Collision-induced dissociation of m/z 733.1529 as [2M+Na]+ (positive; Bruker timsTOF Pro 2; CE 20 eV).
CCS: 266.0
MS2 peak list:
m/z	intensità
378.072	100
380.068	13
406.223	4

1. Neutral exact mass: 355.0813
2. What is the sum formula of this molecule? C18H17N3OS2
3. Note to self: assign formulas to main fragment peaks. 378.072 C18H17N3NaOS2+
